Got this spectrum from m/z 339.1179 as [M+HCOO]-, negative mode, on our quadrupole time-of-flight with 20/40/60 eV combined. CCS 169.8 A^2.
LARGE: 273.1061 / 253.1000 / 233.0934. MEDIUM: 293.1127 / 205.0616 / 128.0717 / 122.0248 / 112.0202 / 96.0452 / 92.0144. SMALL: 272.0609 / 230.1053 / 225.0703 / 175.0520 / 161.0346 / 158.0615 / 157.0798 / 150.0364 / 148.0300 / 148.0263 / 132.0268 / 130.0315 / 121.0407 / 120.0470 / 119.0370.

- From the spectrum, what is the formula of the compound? C12H17F3N2O3
- Assigned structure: COC1(C(=O)N2CC(C(N)=O)C(C(F)(F)F)C2)CCC1
